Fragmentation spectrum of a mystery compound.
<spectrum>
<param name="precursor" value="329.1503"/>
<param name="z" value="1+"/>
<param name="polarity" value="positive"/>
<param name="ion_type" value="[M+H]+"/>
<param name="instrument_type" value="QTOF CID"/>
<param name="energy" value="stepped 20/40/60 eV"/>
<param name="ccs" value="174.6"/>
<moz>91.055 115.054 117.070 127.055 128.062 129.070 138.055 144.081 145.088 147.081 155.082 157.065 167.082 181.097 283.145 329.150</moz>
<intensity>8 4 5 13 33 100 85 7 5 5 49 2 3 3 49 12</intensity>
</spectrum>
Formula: C18H20N2O4
Smiles: CC(C)c1cc(C(=O)N2C(C(=O)O)CCC2c2ccccc2)no1
